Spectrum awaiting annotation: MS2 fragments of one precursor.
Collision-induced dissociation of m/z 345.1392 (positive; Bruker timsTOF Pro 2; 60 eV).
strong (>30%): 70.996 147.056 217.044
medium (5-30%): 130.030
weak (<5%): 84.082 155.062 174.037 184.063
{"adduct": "[M+H]+", "formula": "C17H20N4O2S", "smiles": "CC1C(=O)NCCCN1Cc1csc(-c2ccc(C(N)=O)cc2)n1", "name": "4-{4-[(2-methyl-3-oxo-1,4-diazepan-1-yl)methyl]-1,3-thiazol-2-yl}benzamide"}
